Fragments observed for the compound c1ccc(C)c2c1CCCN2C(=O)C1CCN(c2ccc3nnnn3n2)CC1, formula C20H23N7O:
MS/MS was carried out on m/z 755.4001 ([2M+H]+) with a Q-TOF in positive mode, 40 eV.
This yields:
**minor** 120.079
**intermediate** 147.092, 295.179
**dominant** 322.191, 378.204
Ion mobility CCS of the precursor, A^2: 285.0
